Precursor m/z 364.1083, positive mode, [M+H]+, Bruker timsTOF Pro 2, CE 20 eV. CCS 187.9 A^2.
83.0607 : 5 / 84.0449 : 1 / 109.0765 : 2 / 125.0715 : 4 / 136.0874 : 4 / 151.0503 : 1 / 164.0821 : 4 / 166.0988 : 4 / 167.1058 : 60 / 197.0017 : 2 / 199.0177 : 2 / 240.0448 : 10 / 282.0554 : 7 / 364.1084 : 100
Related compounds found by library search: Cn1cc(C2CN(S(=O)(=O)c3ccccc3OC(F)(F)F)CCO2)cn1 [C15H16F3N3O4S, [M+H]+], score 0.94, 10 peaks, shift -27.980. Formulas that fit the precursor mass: C15H17N5O4S (+2.5 ppm), C21H12F3N3 (+7.4 ppm), C13H22F4NO2PS (-9.6 ppm); 109 CHNOPSFCl formulas within 10 ppm. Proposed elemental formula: C15H17N5O4S. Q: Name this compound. 2-(1-methyl-1H-pyrazol-4-yl)-4-({3-methyl-[1,2]oxazolo[5,4-b]pyridin-5-yl}sulfonyl)morpholine. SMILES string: O1CCN(S(=O)(=O)c2cnc3onc(C)c3c2)CC1c1cnn(C)c1.
